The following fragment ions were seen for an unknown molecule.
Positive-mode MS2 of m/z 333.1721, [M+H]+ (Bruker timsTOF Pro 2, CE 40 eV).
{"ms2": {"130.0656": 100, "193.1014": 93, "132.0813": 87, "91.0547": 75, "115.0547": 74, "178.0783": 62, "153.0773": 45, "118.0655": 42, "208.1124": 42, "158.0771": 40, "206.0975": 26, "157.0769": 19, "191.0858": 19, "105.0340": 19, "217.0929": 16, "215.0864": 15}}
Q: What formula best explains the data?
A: C20H20N4O
Q: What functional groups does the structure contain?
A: amide, benzene ring
Q: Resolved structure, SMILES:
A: CCn1nncc1C(=O)N1CCc2ccccc2C1c1ccccc1
Q: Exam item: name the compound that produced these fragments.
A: (1R)-2-(1-ethyl-1H-1,2,3-triazole-5-carbonyl)-1-phenyl-1,2,3,4-tetrahydroisoquinoline
